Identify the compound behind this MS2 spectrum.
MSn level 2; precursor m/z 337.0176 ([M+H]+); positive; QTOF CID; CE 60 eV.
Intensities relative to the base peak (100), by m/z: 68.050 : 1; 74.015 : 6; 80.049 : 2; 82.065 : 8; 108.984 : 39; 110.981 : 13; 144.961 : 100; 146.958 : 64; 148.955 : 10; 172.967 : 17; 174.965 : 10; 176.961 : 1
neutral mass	336.0102
precursor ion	C12H15Cl2N2O3S+
fragments	144.961 C6H3Cl2+, 108.984 C6H2Cl+, 82.065 C5H8N+
formula	C12H14Cl2N2O3S
rdbe	6
groups	amide, sulfonamide, benzene ring, piperidine, aryl chloride
smiles	NC(=O)C1CCN(S(=O)(=O)c2ccc(Cl)c(Cl)c2)CC1
